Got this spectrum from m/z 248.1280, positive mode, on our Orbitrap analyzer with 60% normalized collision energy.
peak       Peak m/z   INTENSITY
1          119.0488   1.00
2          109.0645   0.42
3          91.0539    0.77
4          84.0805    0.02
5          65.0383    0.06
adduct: [M+H]+
candidate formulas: C12H19F2NS (+0.4 ppm), C14H17NO3 (-0.5 ppm), C9H18ClN5O (+3.0 ppm), C7H17N7OS (-3.3 ppm), C9H17F4NO2 (+4.8 ppm); 6 CHNOPSFCl formulas within 5 ppm
formula: C14H17NO3
smiles: Cc1ccc(C(=O)N2CCCC(C(=O)O)C2)cc1
